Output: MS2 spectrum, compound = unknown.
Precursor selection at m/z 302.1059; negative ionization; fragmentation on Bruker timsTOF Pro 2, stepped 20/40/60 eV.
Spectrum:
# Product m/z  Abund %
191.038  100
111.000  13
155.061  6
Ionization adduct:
[M-H]-
What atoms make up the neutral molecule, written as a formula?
C16H18ClN3O
Molecule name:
N-[2-(4-chlorophenyl)-2-(1H-imidazol-1-yl)ethyl]pent-4-enamide
Predicted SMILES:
C=CCCC(=O)NCC(c1ccc(Cl)cc1)n1ccnc1
